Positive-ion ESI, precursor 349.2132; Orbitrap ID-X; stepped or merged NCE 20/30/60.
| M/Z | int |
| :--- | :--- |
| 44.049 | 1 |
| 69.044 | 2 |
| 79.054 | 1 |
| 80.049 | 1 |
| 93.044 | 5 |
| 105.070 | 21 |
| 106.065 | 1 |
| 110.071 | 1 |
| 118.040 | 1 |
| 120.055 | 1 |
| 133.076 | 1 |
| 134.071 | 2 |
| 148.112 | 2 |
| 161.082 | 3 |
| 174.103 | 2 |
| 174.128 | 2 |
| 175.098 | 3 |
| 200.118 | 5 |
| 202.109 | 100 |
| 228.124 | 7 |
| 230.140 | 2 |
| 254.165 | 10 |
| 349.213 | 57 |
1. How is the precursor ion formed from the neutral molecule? [M+H]+
2. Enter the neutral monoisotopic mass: 348.2062
3. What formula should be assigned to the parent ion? C20H25N6+
4. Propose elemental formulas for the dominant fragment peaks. 228.124 C12H14N5+; 202.109 C10H12N5+; 105.070 C8H9+
5. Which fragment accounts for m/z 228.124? C12H14N5+
6. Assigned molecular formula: C20H24N6
7. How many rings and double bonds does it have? 12
8. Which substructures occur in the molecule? tertiary amine, aniline nitrogen, benzene ring, piperazine, pyrazole, pyrimidine
9. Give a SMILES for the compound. c1cnn(-c2cc(N3CCN(CCc4ccccc4)CC3)nc(C)n2)c1
